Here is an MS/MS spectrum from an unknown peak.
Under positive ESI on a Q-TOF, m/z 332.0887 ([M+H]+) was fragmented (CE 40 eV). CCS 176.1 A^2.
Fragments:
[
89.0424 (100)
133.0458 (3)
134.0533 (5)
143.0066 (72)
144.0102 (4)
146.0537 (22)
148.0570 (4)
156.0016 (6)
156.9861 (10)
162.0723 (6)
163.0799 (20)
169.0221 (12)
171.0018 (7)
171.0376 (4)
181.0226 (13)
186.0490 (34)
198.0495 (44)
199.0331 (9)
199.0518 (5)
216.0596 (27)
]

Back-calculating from [M+H]+, 332.0887 - 1.0073 yields a neutral mass of 331.0814 Da.
Entry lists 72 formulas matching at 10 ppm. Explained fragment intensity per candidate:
C15H19ClFNO2S +1.6 ppm, 100%
C13H15F2N3O3S +3.6 ppm, 100%
C11H12F3N7S -3.9 ppm, 100%
While C15H19ClFNO2S and C11H12F3N7S explain an equal share of the peaks, the assignment goes to C15H19ClFNO2S (+1.6 ppm, RDBE 6).
Given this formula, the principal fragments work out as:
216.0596 C10H12ClFNO+, loss of C5H8OS
198.0495 C10H10ClFN+, loss of C5H10O2S
186.0490 C9H10ClFN+, loss of C6H10O2S
181.0226 C10H7ClF+, loss of C5H13NO2S
146.0537 C10H7F+, loss of C5H13ClNO2S
143.0066 C7H5ClF+, loss of C8H15NO2S
89.0424 C4H9S+, loss of C11H11ClFNO2
Substructure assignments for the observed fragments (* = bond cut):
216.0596 *NC1CCOC1c1ccc(Cl)c(F)c1
143.0066 *C(*)c1ccc(Cl)c(F)c1
89.0424 *C(CC)SC
The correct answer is rac-N-[(2R,3S)-2-(4-chloro-3-fluorophenyl)oxolan-3-yl]-2-(methylsulfanyl)butanamide, C15H19ClFNO2S, SMILES CCC(SC)C(=O)NC1CCOC1c1ccc(Cl)c(F)c1.
